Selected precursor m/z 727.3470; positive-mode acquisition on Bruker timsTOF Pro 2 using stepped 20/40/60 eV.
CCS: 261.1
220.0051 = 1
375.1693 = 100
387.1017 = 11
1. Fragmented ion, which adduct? [2M+Na]+
2. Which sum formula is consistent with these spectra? C21H24N2O3
3. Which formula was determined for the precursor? C42H48N4NaO6+
4. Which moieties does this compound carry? amide; methoxy; benzene ring
5. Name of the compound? 1-acetyl-N-[1-(4-methoxyphenyl)propyl]-2,3-dihydro-1H-indole-5-carboxamide
6. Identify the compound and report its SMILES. CCC(NC(=O)c1ccc2c(c1)CCN2C(C)=O)c1ccc(OC)cc1
